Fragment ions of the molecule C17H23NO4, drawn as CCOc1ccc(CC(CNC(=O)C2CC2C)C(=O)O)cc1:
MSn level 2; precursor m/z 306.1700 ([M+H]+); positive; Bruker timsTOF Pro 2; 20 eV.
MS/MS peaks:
strong (>30%): 189.092 [C12H13O2+] 206.118 [C12H16NO2+]
medium (5-30%): 135.082 [C9H11O+] 288.161 [C17H22NO3+] 100.076 [C5H10NO+] 83.050 [C5H7O+] 177.091 [C11H13O2+] 224.129 [C12H18NO3+]
weak (<5%): 260.166 [C16H22NO2+] 161.097 [C11H13O+] 107.050 [C7H7O+] 112.078 [C6H10NO+]
Ion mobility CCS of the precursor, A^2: 252.7
